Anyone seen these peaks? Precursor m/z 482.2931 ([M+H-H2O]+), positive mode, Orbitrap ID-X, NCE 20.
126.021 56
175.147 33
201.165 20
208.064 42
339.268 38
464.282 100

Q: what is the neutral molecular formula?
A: C26H45NO6S
Q: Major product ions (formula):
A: 464.282 C26H42NO4S+, 339.268 C24H35O+, 208.064 C7H14NO4S+, 175.147 C13H19+, 126.021 C2H8NO3S+
Q: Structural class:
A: Steroids and steroid derivatives / Bile acids, alcohols and derivatives
Q: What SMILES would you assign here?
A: CC(CCC(=O)NCCS(=O)(=O)O)C1CCC2C3C(O)CC4CC(O)CCC4(C)C3CCC12C
